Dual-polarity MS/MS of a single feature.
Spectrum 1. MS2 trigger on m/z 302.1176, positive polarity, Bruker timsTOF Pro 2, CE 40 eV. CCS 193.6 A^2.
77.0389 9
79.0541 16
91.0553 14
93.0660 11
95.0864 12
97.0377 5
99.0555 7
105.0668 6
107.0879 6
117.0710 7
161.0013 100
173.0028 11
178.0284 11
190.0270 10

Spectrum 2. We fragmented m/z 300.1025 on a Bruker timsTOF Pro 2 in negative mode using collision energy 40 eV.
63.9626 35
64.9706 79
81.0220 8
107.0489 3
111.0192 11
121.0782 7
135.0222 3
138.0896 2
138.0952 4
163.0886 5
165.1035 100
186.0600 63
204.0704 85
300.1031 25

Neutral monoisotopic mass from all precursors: 301.1103 from 302.1176 as [M+H]+, 301.1098 from 300.1025 as [M-H]-.
Top-ranked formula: C12H19N3O4S
Major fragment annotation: from the [M-H]- precursor, 204.0704 C8H14NO3S-, 186.0600 C8H12NO2S-, 81.0220 C4H3NO-, 64.9706 HO2S-, 63.9626 O2S-
Which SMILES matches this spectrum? Cc1onc(N)c1S(=O)(=O)NCCC1CC2CCC1O2
Best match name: 3-amino-5-methyl-N-(2-{7-oxabicyclo[2.2.1]heptan-2-yl}ethyl)-1,2-oxazole-4-sulfonamide
